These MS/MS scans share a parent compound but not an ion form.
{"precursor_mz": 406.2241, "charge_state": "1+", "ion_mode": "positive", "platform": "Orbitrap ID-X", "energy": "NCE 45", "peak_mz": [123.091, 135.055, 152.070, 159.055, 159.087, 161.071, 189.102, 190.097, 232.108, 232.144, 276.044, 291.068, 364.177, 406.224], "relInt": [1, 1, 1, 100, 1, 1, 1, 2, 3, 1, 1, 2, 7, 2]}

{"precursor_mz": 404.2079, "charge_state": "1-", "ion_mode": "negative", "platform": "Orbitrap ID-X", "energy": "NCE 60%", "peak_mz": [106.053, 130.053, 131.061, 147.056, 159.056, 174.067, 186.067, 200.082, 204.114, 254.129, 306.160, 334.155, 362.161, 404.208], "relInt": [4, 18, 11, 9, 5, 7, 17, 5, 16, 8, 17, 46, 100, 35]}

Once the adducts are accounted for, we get 405.2168 from 406.2241 as [M+H]+, 405.2152 from 404.2079 as [M-H]-.
Which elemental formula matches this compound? C23H27N5O2
Annotated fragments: from the [M+H]+ precursor, 364.177 C20H22N5O2+; 159.055 C9H7N2O+
Based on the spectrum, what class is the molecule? Piperidines / N-acylpiperidines
In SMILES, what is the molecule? Cc1nc2ccc(C(=O)N3CCC4(CC3)CC(=O)c3c(cnn3C(C)C)C4)cc2[nH]1
